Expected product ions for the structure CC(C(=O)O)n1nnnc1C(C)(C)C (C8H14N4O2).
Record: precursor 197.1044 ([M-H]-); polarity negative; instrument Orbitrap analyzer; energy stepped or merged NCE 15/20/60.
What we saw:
- intermediate [5-30%]: 40.019, 42.009, 97.077
- dominant [>30%]: 125.083 [C5H9N4-], 197.104 [C8H13N4O2-]
